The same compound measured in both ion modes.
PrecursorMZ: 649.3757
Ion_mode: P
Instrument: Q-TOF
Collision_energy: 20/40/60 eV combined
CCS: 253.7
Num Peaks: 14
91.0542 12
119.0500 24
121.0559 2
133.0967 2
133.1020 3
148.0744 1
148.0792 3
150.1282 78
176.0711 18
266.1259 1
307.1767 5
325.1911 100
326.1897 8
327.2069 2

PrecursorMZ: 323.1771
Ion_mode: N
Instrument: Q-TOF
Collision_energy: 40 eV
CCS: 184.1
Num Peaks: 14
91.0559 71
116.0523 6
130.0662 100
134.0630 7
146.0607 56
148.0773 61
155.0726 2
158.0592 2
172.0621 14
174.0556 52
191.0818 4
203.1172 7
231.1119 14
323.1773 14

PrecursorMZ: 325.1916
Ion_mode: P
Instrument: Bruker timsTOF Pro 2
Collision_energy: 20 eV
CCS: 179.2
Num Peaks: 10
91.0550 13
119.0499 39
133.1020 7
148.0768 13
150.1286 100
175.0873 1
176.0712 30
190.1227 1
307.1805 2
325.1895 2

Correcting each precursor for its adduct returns 324.1842 from 649.3757 as [2M+H]+; 324.1844 from 323.1771 as [M-H]-; 324.1843 from 325.1916 as [M+H]+.
Which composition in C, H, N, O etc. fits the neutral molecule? C20H24N2O2
Which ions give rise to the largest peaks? from the [M+H]+ precursor, 176.0712 C10H10NO2+, 150.1286 C10H16N+, 148.0768 C9H10NO+, 119.0499 C8H7O+, 91.0550 C7H7+
Putative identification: 2-[(3-methylphenyl)formamido]-N-(4-phenylbutan-2-yl)acetamide
Structure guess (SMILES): Cc1cccc(C(=O)NCC(=O)NC(C)CCc2ccccc2)c1
